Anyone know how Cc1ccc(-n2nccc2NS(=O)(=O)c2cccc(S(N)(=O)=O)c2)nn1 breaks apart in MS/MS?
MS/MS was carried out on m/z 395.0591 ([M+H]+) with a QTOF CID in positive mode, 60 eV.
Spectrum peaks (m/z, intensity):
INTERMEDIATE: m/z 175.0853,108.0561,174.0777 [C8H8N5+],109.0633,148.0742,94.0527 [C5H6N2+],146.0715
DOMINANT: m/z 135.0670
